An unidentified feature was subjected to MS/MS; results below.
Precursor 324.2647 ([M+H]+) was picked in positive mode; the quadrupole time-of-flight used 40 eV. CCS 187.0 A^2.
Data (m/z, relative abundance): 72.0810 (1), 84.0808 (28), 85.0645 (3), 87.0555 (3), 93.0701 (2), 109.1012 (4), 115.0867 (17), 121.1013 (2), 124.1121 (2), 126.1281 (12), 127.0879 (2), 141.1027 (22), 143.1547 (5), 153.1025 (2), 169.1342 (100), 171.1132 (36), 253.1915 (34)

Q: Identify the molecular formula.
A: C18H33N3O2
Q: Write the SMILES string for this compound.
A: CC(CCN1CCCC1)NC(=O)NC1CCOC2(CCCC2)C1
Q: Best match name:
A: 1-{6-oxaspiro[4.5]decan-9-yl}-3-[4-(pyrrolidin-1-yl)butan-2-yl]urea
